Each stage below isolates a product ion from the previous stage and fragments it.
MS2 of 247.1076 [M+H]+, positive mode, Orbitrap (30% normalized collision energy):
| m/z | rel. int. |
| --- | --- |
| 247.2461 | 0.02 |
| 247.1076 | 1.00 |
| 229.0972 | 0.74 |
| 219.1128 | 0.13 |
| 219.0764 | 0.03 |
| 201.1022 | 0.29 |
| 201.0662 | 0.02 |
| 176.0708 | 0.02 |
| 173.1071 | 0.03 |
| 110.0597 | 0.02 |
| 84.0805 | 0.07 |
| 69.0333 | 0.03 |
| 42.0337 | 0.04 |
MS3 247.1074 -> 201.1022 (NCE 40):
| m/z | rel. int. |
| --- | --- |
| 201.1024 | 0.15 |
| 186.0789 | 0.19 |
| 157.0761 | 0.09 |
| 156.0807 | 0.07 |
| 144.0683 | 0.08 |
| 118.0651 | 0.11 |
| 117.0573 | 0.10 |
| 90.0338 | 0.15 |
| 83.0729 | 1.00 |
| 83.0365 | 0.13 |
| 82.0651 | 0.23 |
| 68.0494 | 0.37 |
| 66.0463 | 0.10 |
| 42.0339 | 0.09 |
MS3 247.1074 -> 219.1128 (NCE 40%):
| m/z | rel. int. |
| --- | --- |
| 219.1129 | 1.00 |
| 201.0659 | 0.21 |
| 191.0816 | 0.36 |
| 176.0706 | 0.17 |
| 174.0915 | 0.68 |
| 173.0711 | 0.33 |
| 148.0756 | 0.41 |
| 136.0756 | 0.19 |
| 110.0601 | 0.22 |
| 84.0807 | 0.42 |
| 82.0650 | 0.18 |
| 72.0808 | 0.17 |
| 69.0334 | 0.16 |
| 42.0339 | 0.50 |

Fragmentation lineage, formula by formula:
C13H15N2O3+ -(CH2O2)-> C12H13N2O+
C13H15N2O3+ -(CO)-> C12H15N2O2+
FORMULA	C13H14N2O3
SMILES	COc1ccc(C(=O)O)cc1-n1nc(C)cc1C
NAME	3-(3,5-dimethyl-1H-pyrazol-1-yl)-4-methoxybenzoic acid
